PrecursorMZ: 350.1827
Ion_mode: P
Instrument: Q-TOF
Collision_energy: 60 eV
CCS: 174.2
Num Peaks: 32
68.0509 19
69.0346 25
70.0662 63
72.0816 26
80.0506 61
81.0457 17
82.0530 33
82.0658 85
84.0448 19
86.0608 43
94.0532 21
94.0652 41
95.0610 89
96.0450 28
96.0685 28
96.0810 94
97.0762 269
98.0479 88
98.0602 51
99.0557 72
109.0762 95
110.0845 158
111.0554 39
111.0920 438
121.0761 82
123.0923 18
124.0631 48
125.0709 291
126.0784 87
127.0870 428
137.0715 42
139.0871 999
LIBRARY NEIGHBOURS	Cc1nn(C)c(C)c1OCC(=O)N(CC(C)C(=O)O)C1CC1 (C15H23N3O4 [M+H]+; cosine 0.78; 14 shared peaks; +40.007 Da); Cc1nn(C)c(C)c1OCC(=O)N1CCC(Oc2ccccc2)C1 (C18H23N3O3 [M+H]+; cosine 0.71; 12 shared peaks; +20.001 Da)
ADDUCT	[M+H]+
CANDIDATE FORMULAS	C16H29ClFN3S (-0.1 ppm), C16H23N5O4 (+1.2 ppm), C11H26F3N5O2S (-1.5 ppm); 33 CHNOPSFCl formulas within 10 ppm
FORMULA	C16H23N5O4
FRAGMENTS	139.0871 C7H11N2O+; 127.0870 C6H11N2O+; 125.0709 C6H9N2O+; 111.0920 C6H11N2+; 97.0762 C5H9N2+
GROUPS	amide; pyrazole
SMILES	Cc1nn(C)c(C)c1OCC(=O)NC1COCC1Oc1cnn(C)c1
